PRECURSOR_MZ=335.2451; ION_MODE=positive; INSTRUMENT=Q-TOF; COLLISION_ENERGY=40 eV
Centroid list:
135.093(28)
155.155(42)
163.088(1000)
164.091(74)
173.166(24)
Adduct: [M+H]+
What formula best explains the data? C18H30N4O2
Putative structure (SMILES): Cc1cc(C)c(NC(=O)N2CCN(CC(C)(C)O)C(C)C2)c(C)n1
